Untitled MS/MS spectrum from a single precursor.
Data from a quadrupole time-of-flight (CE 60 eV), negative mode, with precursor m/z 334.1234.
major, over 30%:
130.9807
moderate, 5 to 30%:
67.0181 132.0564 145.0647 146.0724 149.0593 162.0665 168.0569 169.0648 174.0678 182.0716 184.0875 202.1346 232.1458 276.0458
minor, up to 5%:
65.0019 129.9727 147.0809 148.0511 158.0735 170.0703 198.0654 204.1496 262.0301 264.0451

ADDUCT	[M-H]-
FORMULA	C16H21N3O3S
NAME	N-[5-methyl-6-(2-methylpiperidin-1-yl)pyridin-3-yl]furan-3-sulfonamide
SMILES	Cc1cc(NS(=O)(=O)c2ccoc2)cnc1N1CCCCC1C
